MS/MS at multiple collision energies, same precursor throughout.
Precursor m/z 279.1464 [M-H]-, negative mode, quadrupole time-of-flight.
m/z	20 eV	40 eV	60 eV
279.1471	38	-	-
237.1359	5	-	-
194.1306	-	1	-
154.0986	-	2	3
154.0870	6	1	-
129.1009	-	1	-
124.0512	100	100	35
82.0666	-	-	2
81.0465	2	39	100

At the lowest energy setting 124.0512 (C5H6N3O-) is the base peak; at the highest, 81.0465 (C4H5N2-) is.
fragments: 124.0512 C5H6N3O-; 81.0465 C4H5N2-
formula: C13H20N4O3
smiles: CC(=O)NC(CC(C)C)C(=O)Nc1cc(C)[nH]c(=O)n1
